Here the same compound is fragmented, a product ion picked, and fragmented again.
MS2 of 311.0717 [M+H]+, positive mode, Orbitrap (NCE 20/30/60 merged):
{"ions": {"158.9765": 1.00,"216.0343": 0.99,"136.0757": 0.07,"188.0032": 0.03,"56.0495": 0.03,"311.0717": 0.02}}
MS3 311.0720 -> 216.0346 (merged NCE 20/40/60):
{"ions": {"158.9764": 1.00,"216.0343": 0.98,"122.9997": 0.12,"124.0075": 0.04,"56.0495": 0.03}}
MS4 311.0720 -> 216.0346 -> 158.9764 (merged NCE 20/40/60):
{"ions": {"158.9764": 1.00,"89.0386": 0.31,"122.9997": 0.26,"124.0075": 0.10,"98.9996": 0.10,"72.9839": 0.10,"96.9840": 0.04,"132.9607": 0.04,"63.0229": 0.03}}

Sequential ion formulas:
C15H17Cl2N2O+ -(C5H5NO)-> C10H12Cl2N+ -(C3H7N)-> C7H5Cl2+
{"formula": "C15H16Cl2N2O", "smiles": "Clc1cccc(CNCCCOc2ccccn2)c1Cl"}
